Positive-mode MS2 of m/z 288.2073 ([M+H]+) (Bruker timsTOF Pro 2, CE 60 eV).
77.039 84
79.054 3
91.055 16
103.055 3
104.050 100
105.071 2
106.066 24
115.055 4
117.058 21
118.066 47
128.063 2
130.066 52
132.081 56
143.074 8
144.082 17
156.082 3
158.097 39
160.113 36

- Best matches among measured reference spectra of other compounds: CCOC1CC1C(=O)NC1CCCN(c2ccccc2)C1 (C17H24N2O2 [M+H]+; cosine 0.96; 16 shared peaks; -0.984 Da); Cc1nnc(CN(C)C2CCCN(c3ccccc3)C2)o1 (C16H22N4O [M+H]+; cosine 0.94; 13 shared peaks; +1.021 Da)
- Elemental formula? C17H25N3O
- Name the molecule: 4,4-dimethyl-3-({[(2S)-1-phenylpyrrolidin-2-yl]methyl}amino)pyrrolidin-2-one
- Inferred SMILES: CC1(C)CNC(=O)C1NCC1CCCN1c1ccccc1
